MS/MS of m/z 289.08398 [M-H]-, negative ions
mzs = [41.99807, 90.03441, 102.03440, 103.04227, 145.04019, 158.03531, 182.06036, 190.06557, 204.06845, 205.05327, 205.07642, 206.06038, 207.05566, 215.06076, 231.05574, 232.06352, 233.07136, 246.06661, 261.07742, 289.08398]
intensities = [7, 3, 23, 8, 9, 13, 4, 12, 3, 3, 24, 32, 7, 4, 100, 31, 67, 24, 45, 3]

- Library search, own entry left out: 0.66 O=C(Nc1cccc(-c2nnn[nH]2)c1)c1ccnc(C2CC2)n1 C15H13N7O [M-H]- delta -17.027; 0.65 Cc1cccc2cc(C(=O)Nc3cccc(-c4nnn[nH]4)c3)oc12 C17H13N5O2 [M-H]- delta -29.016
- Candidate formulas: C9H17F3N2O3S (+0.2 ppm), C7H20ClN4O4P (+0.6 ppm), C15H10N6O (-1.2 ppm), C9H15ClF4N4 (-3.0 ppm); 22 CHNOPSFCl formulas within 5 ppm
- what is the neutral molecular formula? C15H10N6O
- What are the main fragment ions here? 206.06038 C14H8NO-; 205.07642 C14H9N2-; 145.04019 C8H5N2O-; 103.04227 C7H5N-; 102.03440 C7H4N-
- Do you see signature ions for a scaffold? 41.99807 = cyanate
- Annotation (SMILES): N#Cc1cccc(C(=O)Nc2cccc(-c3nn[nH]n3)c2)c1
- Which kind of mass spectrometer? Orbitrap ID-X
- Collision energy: 30% (normalized)
